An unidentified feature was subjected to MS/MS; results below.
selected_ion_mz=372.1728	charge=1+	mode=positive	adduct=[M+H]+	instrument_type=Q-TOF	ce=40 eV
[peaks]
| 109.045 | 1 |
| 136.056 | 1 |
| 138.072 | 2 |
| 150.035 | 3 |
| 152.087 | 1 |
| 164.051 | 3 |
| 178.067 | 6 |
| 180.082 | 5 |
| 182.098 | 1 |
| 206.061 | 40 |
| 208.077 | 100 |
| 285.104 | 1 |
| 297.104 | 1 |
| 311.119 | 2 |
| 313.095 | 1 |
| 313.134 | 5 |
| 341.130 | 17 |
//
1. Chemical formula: C20H22FN3O3
2. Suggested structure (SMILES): CNC(=O)c1ccc(C)c(NC(=O)c2ccc(N3CCOCC3)c(F)c2)c1
